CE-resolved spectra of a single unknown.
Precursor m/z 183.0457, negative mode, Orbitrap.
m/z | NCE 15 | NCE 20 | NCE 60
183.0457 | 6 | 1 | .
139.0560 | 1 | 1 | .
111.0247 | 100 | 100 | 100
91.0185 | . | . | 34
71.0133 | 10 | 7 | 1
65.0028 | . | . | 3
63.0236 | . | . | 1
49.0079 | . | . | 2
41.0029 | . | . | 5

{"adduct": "[M-H]-", "fragments": "111.0247 C6H4FO-, 91.0185 C6H3O-", "formula": "C9H9FO3", "name": "2-(3-fluorophenoxy)propanoic acid", "smiles": "CC(Oc1cccc(F)c1)C(=O)O"}
